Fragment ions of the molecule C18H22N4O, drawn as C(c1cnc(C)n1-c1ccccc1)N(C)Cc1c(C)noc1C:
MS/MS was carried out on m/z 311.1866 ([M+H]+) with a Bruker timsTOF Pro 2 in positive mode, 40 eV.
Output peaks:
>30%: 159.092 [C10H11N2+] | 5-30%: 110.061 [C6H8NO+],118.066,171.092 [C11H11N2+] | <5%: 68.050 [C4H6N+],91.055,96.069 [C5H8N2+],130.066
